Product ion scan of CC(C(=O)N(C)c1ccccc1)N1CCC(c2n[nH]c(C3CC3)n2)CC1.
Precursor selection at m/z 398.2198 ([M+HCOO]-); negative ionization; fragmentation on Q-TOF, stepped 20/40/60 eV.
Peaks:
mz,intensity
106.066,9
134.074,4
148.088,7
162.104,4
175.109,2
217.146,61
352.214,100
